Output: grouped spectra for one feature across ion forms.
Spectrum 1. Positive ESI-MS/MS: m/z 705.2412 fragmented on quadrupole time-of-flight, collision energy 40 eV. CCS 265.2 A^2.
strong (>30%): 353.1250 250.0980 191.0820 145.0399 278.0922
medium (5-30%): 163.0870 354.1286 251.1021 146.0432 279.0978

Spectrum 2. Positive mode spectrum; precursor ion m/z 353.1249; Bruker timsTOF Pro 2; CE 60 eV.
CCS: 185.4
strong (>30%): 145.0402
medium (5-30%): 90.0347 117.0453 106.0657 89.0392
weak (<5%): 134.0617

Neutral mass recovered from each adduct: 352.1170 from 705.2412 as [2M+H]+; 352.1176 from 353.1249 as [M+H]+.
Provide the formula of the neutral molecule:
C18H16N4O4
Formula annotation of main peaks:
from the [2M+H]+ precursor, 353.1250 C18H17N4O4+, 278.0922 C16H12N3O2+, 250.0980 C15H12N3O+, 191.0820 C10H11N2O2+, 145.0399 C8H5N2O+
Deduced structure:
O=C(O)CNC(=O)Cc1ccc(NC(=O)c2n[nH]c3ccccc23)cc1
Name:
2-{2-[4-(1H-indazole-3-amido)phenyl]acetamido}acetic acid
